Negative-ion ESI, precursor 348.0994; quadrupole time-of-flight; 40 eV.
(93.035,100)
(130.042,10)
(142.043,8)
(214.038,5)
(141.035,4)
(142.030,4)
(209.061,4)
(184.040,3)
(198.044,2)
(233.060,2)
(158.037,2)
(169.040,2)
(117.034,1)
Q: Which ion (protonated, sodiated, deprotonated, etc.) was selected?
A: [M-H]-
Q: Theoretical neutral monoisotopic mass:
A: 349.1063
Q: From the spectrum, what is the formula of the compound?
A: C19H15N3O4
Q: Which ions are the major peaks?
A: 142.030 C9H4NO-, 141.035 C10H5O-, 93.035 C6H5O-
Q: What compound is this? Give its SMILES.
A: Cc1nonc1NC(=O)c1oc2ccccc2c1COc1ccccc1
